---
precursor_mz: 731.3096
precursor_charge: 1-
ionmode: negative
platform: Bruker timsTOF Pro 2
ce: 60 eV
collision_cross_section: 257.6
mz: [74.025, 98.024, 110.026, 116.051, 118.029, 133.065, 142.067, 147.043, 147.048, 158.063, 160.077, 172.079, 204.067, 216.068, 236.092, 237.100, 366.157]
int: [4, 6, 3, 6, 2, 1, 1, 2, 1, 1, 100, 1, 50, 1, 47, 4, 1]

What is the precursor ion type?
[2M-H]-
Neutral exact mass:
366.1580
Which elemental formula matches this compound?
C21H22N2O4
Write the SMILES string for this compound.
c12ccccc1[nH]cc2CC(NC(=O)CCc1ccccc1O)C(=O)OC
Record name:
methyl (2S)-2-[3-(2-hydroxyphenyl)propanamido]-3-(1H-indol-3-yl)propanoate
